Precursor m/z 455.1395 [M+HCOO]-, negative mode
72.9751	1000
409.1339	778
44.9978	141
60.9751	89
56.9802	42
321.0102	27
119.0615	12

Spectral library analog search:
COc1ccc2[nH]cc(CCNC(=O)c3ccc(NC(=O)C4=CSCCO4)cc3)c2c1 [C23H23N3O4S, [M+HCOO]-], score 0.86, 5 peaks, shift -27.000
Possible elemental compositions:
C21H22N4O3S (+0.1 ppm), C11H26ClF2N6O4P (+0.8 ppm), C21H19F5N2O (-1.1 ppm), C18H28F2O4S2 (+3.9 ppm); 89 CHNOPSFCl formulas within 5 ppm
Suggest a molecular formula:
C21H22N4O3S
What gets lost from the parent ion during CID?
CH2O2 (formic acid from the adduct) to 409.1339
Annotated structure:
O=C(Nc1cccc(C(=O)N2CCN(c3ccccn3)CC2)c1)C1=CSCCO1
Proper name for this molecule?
N-{3-[4-(PYRIDIN-2-YL)PIPERAZINE-1-CARBONYL]PHENYL}-5,6-DIHYDRO-1,4-OXATHIINE-2-CARBOXAMIDE
Instrument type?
Orbitrap ID-X
Which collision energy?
merged NCE 15/20/60
